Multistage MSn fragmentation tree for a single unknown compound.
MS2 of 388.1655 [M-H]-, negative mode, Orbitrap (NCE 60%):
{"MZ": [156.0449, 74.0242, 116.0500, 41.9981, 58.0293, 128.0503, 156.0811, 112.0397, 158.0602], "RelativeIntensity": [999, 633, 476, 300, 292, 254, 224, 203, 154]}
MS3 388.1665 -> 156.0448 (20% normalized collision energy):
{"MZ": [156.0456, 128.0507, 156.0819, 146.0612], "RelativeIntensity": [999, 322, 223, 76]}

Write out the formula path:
C23H22N3O3- -(C13H16N2O2)-> C10H6NO-
Based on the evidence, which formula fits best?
C23H23N3O3
Top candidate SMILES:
O=C1COCC(CC2CN(C(=O)Cn3ccc4ccccc43)c3ccccc32)N1
